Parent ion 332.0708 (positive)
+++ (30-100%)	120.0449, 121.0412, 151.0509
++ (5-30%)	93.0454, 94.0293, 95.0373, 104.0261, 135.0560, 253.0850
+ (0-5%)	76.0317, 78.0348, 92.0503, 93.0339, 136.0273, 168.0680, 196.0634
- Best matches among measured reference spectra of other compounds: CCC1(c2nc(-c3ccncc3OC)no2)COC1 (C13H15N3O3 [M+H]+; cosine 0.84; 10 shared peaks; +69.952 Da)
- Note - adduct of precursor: [M+H]+
- From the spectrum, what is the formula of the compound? C15H13N3O4S
- Candidate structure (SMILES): COc1cnccc1-c1noc(-c2ccc(S(C)(=O)=O)cc2)n1
- Instrument: Bruker timsTOF Pro 2
- Collision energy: 60 eV
- Collision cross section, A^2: 186.4
